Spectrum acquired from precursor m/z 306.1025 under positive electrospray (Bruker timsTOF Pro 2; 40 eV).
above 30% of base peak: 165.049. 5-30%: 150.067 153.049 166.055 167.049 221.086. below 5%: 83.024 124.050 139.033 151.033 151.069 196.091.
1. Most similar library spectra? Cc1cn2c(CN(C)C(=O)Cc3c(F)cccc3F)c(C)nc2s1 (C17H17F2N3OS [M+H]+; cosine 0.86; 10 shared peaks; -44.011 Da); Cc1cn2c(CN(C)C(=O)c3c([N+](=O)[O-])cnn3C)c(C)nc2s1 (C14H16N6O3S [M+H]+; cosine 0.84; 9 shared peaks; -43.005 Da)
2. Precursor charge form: [M+H]+
3. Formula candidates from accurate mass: C13H15N5O2S (+1.9 ppm), C8H15F4N5OS (+6.2 ppm), C12H19NO6S (+6.3 ppm), C9H21ClFN3O3S (-7.8 ppm); 50 CHNOPSFCl formulas within 10 ppm
4. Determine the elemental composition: C13H15N5O2S
5. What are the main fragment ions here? 165.049 C8H9N2S+; 153.049 C7H9N2S+; 139.033 C6H7N2S+
6. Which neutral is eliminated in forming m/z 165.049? C5H7N3O2
7. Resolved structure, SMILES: Cc1nc(C(=O)N(C)Cc2c(C)nc3sc(C)cn23)no1
8. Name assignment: N-({2,6-dimethylimidazo[2,1-b][1,3]thiazol-5-yl}methyl)-N,5-dimethyl-1,2,4-oxadiazole-3-carboxamide
